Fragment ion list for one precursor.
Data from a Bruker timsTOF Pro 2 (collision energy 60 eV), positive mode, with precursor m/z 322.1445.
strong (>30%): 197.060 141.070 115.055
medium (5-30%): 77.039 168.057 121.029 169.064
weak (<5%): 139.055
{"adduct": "[M+H]+", "neutral_mass": "321.1365", "precursor_ion": "C20H20NO3+", "fragments": "197.060 C13H9O2+; 168.057 C12H8O+; 141.070 C11H9+; 121.029 C7H5O2+; 77.039 C6H5+", "diagnostic_ions": "77.039 = phenyl", "formula": "C20H19NO3", "rdbe": "12", "groups": "amide; alcohol; benzene ring; piperidine; alkyne", "smiles": "C#CC1(O)CCN(C(=O)c2ccccc2Oc2ccccc2)CC1"}
